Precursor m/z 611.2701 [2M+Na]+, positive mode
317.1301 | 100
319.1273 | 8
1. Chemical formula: C15H22N2O2S
2. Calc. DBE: 6
3. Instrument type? Bruker timsTOF Pro 2
4. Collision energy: stepped 20/40/60 eV
5. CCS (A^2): 254.8
